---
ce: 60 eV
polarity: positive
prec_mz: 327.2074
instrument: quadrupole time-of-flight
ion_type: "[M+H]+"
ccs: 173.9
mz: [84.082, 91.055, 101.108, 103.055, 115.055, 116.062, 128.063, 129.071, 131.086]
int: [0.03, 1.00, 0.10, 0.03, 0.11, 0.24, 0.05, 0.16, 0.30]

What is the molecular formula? C20H26N2O2. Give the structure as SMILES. O=C(C1CC1)N1CCCN(C(=O)C(c2ccccc2)C2CC2)CC1.
